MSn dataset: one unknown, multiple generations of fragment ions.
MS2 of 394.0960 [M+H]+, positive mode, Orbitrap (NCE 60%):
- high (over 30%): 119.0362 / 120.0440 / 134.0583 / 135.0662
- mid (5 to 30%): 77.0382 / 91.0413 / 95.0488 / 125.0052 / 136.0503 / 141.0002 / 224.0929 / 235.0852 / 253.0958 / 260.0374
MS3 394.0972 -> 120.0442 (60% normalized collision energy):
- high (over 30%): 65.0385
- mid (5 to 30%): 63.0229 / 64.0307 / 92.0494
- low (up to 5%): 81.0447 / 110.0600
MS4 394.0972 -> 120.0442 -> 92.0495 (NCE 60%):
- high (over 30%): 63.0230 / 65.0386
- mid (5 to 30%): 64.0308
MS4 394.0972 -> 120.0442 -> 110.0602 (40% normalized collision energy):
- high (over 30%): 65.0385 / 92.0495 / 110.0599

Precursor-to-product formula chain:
C19H16N5O3S+ -(C12H10N4O2S)-> C7H6NO+ -(CO)-> C6H6N+
Which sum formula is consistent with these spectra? C19H15N5O3S. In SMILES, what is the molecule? O=C(Nc1nc2ccncc2[nH]1)c1ccc(NS(=O)(=O)c2ccccc2)cc1.
